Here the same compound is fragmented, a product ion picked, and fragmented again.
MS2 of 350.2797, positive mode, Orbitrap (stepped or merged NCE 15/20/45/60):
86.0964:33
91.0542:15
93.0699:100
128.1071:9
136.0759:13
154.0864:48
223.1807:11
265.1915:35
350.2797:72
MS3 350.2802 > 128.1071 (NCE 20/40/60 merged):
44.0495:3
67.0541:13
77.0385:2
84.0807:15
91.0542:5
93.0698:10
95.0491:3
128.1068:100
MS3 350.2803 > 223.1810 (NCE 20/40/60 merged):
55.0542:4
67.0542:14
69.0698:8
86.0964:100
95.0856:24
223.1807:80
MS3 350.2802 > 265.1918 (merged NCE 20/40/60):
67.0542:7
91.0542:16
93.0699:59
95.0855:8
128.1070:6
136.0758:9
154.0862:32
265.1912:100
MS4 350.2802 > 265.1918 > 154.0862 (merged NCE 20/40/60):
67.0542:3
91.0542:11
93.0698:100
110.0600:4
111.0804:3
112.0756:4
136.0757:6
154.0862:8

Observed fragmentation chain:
C20H36N3O2+ -(C13H22N2O)-> C7H14NO+
C20H36N3O2+ -(C7H13NO)-> C13H23N2O+
C20H36N3O2+ -(C5H11N)-> C15H25N2O2+ -(C7H13N)-> C8H12NO2+
1. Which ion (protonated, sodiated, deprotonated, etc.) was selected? [M+H]+
2. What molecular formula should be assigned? C20H35N3O2
3. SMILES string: O=C(NCC1(N2CCCCC2)CCCCC1)N1C2CCC1CC(O)C2
